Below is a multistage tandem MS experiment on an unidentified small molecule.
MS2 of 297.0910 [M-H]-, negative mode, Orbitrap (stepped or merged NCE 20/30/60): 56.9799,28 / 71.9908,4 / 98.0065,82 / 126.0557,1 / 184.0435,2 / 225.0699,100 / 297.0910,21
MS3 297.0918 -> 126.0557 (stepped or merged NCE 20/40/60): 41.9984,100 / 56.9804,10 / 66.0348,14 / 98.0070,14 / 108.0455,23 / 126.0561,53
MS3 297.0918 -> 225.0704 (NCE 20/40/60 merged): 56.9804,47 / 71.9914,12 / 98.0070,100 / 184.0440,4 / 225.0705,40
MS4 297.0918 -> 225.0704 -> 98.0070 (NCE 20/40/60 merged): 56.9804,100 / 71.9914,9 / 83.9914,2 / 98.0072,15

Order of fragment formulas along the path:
C13H17N2O4S- -(C7H9NO2S)-> C6H8NO2-
C13H17N2O4S- -(C3H4O2)-> C10H13N2O2S- -(C6H9NO2)-> C4H4NS-
Proposed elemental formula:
C13H18N2O4S
Molecular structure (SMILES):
Cc1nscc1C(=O)N(CCC(=O)O)CC1CCCO1
